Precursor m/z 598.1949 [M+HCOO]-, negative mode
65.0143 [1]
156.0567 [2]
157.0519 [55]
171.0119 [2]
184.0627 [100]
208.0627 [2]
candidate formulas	C27H36FNO6S2 (-0.2 ppm), C26H23F4N9O (+1.0 ppm), C19H34F2N9O2PS2 (-2.8 ppm), C26H26F3N9S (-3.1 ppm); 231 CHNOPSFCl formulas within 5 ppm
formula	C26H23F4N9O
fragments	184.0627 C9H6N5-; 157.0519 C8H5N4-
class	Pyridines and derivatives / Pyridinecarboxylic acids and derivatives
name	Itacitinib
smiles	N#CCC1(n2cc(-c3ncnc4[nH]ccc34)cn2)CN(C2CCN(C(=O)c3ccnc(C(F)(F)F)c3F)CC2)C1
instrument	Orbitrap ID-X
collision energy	NCE 60
